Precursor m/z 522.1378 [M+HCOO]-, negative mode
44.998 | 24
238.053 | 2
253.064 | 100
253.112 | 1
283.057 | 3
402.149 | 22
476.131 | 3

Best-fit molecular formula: C22H27N3O5S2. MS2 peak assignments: 476.131 C22H26N3O5S2-; 253.064 C11H13N2O3S-. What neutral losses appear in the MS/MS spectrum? CH2O2 (formic acid from the adduct) to 476.131. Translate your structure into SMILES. CCCCN1C(SCC(=O)NCc2cccc(OC)c2OC)=NS(=O)(=O)c2ccccc21. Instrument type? Orbitrap ID-X. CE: NCE 20.
